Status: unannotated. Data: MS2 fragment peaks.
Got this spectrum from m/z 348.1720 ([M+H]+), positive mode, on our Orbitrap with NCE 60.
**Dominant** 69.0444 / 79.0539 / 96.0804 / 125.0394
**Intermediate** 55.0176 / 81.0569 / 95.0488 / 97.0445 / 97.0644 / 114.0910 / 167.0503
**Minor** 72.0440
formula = C18H22FN3O3
smiles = O=C(CCOc1ccccc1F)NC1CC(Cn2ccnc2)CC1O
